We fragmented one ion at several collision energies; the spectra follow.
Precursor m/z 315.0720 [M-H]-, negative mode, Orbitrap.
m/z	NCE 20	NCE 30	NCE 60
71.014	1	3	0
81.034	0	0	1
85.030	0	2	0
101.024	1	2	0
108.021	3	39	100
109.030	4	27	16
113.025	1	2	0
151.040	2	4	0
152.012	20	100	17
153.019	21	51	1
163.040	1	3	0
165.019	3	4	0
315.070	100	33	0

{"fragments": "153.019 C7H5O4-, 152.012 C7H4O4-, 109.030 C6H5O2-, 108.021 C6H4O2-", "formula": "C13H16O9", "class": "Organic oxygen compounds > Organooxygen compounds > Carbohydrates and carbohydrate conjugates", "smiles": "O=C(O)c1cc(OC2OC(CO)C(O)C(O)C2O)ccc1O"}
